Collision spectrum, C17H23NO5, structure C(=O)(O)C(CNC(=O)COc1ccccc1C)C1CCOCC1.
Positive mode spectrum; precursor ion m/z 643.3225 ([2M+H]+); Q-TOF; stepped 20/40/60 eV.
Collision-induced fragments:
95.050	12
139.076	23
152.071	6
166.087	3
196.098	4
304.156	68
322.166	100
Ion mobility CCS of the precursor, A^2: 247.5
